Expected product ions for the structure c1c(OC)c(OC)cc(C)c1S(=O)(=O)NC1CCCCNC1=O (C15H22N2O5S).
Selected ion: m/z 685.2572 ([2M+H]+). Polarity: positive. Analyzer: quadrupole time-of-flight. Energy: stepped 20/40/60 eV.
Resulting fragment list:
m/z: 84.0816; Int: 0.10 [C5H10N+]
m/z: 151.0758; Int: 0.53 [C9H11O2+]
m/z: 191.0487; Int: 1.00 [C6H11N2O3S+]
Ion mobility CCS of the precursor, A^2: 263.6
